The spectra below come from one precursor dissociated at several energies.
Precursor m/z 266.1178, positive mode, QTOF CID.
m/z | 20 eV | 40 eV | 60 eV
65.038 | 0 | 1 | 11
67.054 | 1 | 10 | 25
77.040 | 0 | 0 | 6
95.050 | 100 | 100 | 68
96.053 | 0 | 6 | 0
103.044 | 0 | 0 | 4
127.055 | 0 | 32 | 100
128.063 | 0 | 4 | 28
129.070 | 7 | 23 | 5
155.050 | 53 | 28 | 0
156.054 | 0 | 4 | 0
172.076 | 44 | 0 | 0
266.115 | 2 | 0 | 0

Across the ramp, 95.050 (C6H7O+) is the base peak at the low end and 127.055 (C10H7+) at the high end.
adduct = [M+H]+
formula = C17H15NO2
smiles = CC(NC(=O)c1ccc2ccccc2c1)c1ccco1
